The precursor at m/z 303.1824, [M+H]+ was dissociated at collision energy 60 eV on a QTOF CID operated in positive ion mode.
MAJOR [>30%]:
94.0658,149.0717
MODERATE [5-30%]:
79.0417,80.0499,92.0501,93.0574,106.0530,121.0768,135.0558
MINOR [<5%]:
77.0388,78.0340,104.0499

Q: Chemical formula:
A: C16H22N4O2
Q: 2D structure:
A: CN(C)c1ccc(C(=O)N2CCCC3(CNC(=O)C3)C2)cn1
